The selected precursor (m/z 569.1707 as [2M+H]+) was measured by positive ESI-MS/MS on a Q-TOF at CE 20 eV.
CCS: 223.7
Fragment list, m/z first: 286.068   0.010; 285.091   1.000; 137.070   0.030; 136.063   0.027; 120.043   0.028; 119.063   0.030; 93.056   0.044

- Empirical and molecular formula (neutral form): C12H16N2O4S
- Identity: 4-[(oxolan-2-yl)methanesulfonamido]benzamide
- SMILES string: c1cc(NS(=O)(=O)CC2CCCO2)ccc1C(N)=O
